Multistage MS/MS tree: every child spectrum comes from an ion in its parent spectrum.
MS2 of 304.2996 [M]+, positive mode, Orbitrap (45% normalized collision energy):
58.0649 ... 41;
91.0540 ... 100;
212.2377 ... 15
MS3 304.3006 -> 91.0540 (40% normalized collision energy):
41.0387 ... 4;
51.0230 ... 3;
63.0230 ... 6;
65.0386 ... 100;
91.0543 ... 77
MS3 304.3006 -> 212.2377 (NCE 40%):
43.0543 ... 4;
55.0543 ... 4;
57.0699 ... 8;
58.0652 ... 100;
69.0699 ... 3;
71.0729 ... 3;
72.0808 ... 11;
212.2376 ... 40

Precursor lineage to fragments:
C21H38N+ -(C14H31N)-> C7H7+
C21H38N+ -(C7H8)-> C14H30N+
FORMULA	C21H38N+
SMILES	C(CCCCC)CCCCCC[N+](C)(C)Cc1ccccc1
NAME	Benzododecinium
